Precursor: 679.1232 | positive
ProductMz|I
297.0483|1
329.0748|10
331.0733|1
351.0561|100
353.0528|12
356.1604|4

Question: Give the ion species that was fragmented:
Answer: [2M+Na]+
Question: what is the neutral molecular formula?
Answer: C12H16N4O3S2
Question: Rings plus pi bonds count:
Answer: 7
Question: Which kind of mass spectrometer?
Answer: Bruker timsTOF Pro 2
Question: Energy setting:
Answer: 40 eV
Question: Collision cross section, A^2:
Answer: 237.3
